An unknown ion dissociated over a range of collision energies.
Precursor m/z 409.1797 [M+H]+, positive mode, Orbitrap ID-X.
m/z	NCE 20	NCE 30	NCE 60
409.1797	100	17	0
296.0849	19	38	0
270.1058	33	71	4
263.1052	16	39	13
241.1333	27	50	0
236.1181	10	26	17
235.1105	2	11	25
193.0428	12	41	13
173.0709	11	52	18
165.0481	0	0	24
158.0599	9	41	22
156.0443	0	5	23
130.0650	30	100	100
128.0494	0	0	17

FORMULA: C21H24N6OS
SMILES: Cc1cc(C)nc(SCc2c(C(=O)NC3CCCC3)nnn2-c2ccccc2)n1
